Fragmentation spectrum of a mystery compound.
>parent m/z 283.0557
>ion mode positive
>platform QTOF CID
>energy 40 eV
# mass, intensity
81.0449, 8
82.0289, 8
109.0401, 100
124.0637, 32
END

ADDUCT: [M+H]+
NEUTRAL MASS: 282.0474
PRECURSOR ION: C12H12FN2O3S+
FORMULA: C12H11FN2O3S
RDBE: 8
SMILES: COc1ccc(NS(=O)(=O)c2ccccc2F)cn1
NAME: 2-fluoro-N-(6-methoxypyridin-3-yl)benzene-1-sulfonamide
